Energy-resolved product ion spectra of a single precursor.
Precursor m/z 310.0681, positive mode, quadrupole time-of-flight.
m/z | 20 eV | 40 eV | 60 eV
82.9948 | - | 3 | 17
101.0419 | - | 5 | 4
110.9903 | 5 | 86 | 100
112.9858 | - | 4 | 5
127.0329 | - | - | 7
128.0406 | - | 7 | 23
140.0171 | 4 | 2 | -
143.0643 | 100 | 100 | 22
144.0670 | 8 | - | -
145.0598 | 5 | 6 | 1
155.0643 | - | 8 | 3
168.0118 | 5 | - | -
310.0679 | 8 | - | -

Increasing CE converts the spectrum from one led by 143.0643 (C6H11N2S+) to one led by 110.9903 (C5H3OS+).
{"adduct": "[M+H]+", "formula": "C13H15N3O2S2", "smiles": "C(=O)(NCC(=O)Nc1nc(CC)c(C)s1)c1ccsc1", "name": "N-(4-ethyl-5-methyl-1,3-thiazol-2-yl)-2-[(thiophen-3-yl)formamido]acetamide"}
